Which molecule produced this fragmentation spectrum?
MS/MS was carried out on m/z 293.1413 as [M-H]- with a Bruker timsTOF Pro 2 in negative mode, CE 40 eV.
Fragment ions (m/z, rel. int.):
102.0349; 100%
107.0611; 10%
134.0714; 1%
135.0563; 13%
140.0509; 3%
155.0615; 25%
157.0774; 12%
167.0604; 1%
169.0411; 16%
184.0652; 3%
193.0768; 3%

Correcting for [M-H]-, the parent compound comes out at 293.1413 + 1.0073 = 294.1486 Da.
Against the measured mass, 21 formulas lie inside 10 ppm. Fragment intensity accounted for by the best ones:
C17H18N4O +1.8 ppm, 100%
C14H19FN4O2 -2.1 ppm, 89%
C14H22N4OS -9.7 ppm, 89%
Fragment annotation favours C17H18N4O, with a +1.8 ppm error and RDBE of 11.
Going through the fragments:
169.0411 C10H5N2O-, loss of C7H12N2
157.0774 C10H9N2-, loss of C7H8N2O
155.0615 C10H7N2-, loss of C7H10N2O
135.0563 C7H7N2O-, loss of C10H10N2
102.0349 C7H4N-, loss of C10H13N3O
Fragmentation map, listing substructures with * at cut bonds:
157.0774 *NC1(c2cccc(C#N)c2)CC1
155.0615 *NC1(c2cccc(C#N)c2)CC1
135.0563 *C(=O)C(C)Cc1cnc[nH]1
102.0349 *c1cccc(C#N)c1
The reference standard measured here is N-[1-(3-cyanophenyl)cyclopropyl]-3-(1H-imidazol-5-yl)-2-methylpropanamide, C17H18N4O, CC(Cc1cnc[nH]1)C(=O)NC1(c2cccc(C#N)c2)CC1.
